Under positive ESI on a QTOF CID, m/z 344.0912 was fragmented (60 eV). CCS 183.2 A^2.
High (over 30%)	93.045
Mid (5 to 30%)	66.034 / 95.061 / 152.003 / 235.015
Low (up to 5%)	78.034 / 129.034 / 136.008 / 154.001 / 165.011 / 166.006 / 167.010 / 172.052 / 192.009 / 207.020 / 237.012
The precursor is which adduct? [M+H]+
What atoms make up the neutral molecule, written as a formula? C16H14ClN5O2
Structural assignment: COc1ccc(Cl)cc1-c1cc(NC(=O)c2ccnc(C)n2)[nH]n1
